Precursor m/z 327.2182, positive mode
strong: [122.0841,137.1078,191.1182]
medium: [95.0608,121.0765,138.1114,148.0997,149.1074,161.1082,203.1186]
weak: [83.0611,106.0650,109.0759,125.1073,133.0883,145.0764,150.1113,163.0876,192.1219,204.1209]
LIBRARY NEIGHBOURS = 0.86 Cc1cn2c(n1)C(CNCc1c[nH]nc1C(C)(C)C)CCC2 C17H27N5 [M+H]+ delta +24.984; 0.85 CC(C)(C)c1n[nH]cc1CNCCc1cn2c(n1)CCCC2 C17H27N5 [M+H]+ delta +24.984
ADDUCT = [M+H]+
NEUTRAL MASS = 326.2107
FORMULA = C19H26N4O
FRAGMENTS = 203.1186 C12H15N2O+, 191.1182 C11H15N2O+, 149.1074 C9H13N2+, 137.1078 C8H13N2+, 122.0841 C7H10N2+
NAME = 1-(6-{[(3-tert-butyl-1H-pyrazol-4-yl)methyl]amino}-1,2,3,4-tetrahydroquinolin-1-yl)ethan-1-one
SMILES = CC(=O)N1CCCc2cc(NCc3c[nH]nc3C(C)(C)C)ccc21
INSTRUMENT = Bruker timsTOF Pro 2
COLLISION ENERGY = 40 eV
CCS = 192.0
